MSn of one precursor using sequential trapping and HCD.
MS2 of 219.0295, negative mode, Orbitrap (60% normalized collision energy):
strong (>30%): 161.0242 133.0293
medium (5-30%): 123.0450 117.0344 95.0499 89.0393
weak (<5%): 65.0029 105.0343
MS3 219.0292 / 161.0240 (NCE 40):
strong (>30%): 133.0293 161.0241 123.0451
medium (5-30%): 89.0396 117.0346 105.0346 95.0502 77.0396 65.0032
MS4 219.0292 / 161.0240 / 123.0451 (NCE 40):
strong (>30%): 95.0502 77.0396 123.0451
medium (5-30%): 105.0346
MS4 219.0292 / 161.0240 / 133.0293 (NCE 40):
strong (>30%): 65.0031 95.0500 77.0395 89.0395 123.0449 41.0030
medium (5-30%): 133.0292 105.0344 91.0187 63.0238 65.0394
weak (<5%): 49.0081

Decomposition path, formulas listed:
C11H7O5-, minus C2H2O2 gives C9H5O3-, minus CO gives C8H5O2-
1. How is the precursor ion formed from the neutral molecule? [M-H]-
2. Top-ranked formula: C11H8O5
3. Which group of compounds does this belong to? Phenylpropanoids and polyketides / Coumarins and derivatives
4. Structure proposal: C(Oc1ccc2ccc(=O)oc2c1)C(=O)O
